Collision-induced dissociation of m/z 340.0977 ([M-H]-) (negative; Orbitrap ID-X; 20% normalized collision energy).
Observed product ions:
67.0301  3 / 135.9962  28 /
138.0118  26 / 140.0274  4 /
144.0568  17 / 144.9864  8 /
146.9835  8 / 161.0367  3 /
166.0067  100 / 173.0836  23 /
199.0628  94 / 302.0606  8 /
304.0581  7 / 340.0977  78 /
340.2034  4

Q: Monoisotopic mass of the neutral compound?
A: 341.1043
Q: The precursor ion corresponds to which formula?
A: C17H15ClN5O-
Q: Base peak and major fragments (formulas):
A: 199.0628 C10H7N4O-; 166.0067 C8H5ClNO-; 138.0118 C7H5ClN-
Q: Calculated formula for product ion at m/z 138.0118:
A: C7H5ClN-
Q: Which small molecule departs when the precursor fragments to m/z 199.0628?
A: C7H8ClN
Q: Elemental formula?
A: C17H16ClN5O
Q: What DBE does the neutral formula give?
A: 12
Q: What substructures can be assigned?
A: urea; benzene ring; pyridine; imidazole; aryl chloride
Q: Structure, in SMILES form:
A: N(Cc1ccnc(-n2ccnc2)c1)C(=O)NCc1cccc(Cl)c1
